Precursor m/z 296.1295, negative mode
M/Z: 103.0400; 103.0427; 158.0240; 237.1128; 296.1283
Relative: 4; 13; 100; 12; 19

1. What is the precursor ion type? [M-H]-
2. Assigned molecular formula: C18H19NO3
3. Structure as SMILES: COC(=O)Cc1ccc(NC(=O)c2cc(C)cc(C)c2)cc1
4. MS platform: Bruker timsTOF Pro 2
5. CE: 40 eV
6. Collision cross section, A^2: 184.2
